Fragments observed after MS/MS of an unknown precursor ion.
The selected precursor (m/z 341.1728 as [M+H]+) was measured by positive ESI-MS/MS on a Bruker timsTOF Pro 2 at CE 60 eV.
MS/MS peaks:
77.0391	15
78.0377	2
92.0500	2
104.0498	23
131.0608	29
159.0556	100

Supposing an [M+H]+ ion, M works out to 341.1728 - 1.0073 = 340.1655 Da.
The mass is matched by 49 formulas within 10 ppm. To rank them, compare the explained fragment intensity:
C14H24N6O2S -7.7 ppm, 100%
C14H21FN6O3 -1.2 ppm, 99%
C17H20N6O2 +2.2 ppm, 99%
C12H21ClN10 +4.7 ppm, 99%
C12H18F2N10 -8.4 ppm, 99%
Both C17H20N6O2 and C14H24N6O2S annotate the same product ions, yet the formula is C17H20N6O2 (+2.2 ppm, RDBE 11).
MS2 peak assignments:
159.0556 C9H7N2O+, loss of C8H14N4O
131.0608 C8H7N2+, loss of C9H14N4O2
These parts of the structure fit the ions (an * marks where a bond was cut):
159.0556 *C(=O)c1cnn2ccc(C)cc12
131.0608 *c1cnn2ccc(C)cc12
So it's COC1CN(C(=O)c2cnn3ccc(C)cc23)CC1c1cn(C)nn1, which fits C17H20N6O2.
